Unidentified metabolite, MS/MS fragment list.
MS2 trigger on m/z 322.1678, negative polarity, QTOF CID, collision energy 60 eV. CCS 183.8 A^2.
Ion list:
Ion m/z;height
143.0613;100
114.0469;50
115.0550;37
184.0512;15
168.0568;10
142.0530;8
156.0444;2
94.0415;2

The [M-H]- assignment implies a neutral mass of 322.1678 + 1.0073 = 323.1751 Da.
My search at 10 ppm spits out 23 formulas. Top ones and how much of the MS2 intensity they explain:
C18H21N5O +1.4 ppm, 100%
C15H22FN5O2 -2.1 ppm, 89%
C16H26N3O2P -3.7 ppm, 89%
C17H26ClN3O -4.2 ppm, 88%
C15H25N5OS -9.0 ppm, 89%
C18H21N5O accounts for the largest share of fragment intensity and is selected (+1.4 ppm, RDBE 11).
Here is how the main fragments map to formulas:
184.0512 C10H6N3O-, loss of C8H14N2
168.0568 C10H6N3-, loss of C8H14N2O
143.0613 C9H7N2-, loss of C9H13N3O
142.0530 C9H6N2-, loss of C9H14N3O
Possible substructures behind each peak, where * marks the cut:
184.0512 *NC(=O)c1c[nH]nc1-c1ccccc1
143.0613 *c1c[nH]nc1-c1ccccc1
142.0530 *c1c[nH]nc1-c1ccccc1
Structure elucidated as C(=O)(NC(CC)c1cnn(CC)c1)c1c[nH]nc1-c1ccccc1; its formula is C18H21N5O.
